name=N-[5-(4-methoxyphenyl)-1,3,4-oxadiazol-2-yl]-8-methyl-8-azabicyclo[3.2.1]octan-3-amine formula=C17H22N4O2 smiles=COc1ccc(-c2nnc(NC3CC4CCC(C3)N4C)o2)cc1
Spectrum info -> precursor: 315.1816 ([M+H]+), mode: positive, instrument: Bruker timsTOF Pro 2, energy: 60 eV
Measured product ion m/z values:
DOMINANT, > 30 % | 167.119, 93.070 [C7H9+]
INTERMEDIATE, 5–30 % | 77.039 [C6H5+], 91.054 [C7H7+], 124.112 [C8H14N+], 98.097 [C6H12N+], 67.054 [C5H7+], 82.065 [C5H8N+], 96.080 [C6H10N+]
MINOR, ≤ 5 % | 133.053, 83.073 [C5H9N+], 111.056, 108.081 [C7H10N+], 149.071 [C8H9N2O+]
CCS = 184.1
